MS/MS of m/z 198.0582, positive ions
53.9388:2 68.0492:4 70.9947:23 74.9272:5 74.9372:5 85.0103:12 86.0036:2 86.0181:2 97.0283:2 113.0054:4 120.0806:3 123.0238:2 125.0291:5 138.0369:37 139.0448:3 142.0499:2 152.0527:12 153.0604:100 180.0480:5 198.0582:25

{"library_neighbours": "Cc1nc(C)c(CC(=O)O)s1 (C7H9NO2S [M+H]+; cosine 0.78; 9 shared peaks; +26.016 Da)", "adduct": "[M+H]+", "formula": "C9H11NO2S", "groups": "carboxylic acid; thiazole", "smiles": "Cc1nc(C2CC2)sc1CC(=O)O", "instrument": "Orbitrap ID-X", "collision_energy": "45% (normalized)"}
